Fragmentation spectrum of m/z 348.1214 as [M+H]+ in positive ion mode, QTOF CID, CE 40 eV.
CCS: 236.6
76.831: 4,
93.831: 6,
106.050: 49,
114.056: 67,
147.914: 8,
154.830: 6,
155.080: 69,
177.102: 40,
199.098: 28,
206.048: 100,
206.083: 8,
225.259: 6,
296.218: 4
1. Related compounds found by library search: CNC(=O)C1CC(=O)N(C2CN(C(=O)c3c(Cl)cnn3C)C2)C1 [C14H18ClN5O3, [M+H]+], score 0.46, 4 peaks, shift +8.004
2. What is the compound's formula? C16H18ClN5O2
3. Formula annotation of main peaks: 206.048 C10H9ClN3+; 199.098 C11H11N4+; 155.080 C7H11N2O2+; 114.056 C5H8NO2+
4. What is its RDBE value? 10
5. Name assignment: 1-[1-(3-chloro-5-cyano-6-methylpyridin-2-yl)azetidin-3-yl]-N-methyl-5-oxopyrrolidine-3-carboxamide
6. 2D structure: CNC(=O)C1CC(=O)N(C2CN(c3nc(C)c(C#N)cc3Cl)C2)C1
